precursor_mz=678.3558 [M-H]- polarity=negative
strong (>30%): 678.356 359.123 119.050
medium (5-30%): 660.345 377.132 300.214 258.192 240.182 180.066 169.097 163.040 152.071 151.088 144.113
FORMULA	C30H49N9O9
PRECURSOR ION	C30H48N9O9-
GROUPS	carboxylic acid; amide; phenol; primary amine; guanidine; benzene ring
SMILES	CC(C)C(NC(=O)C(CC(=O)O)NC(=O)C(CCCCN)NC(=O)C(N)CCCN=C(N)N)C(=O)NC(Cc1ccc(O)cc1)C(=O)O
NAME	Thymopentin
INSTRUMENT	Orbitrap ID-X
COLLISION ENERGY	stepped or merged NCE 20/30/60
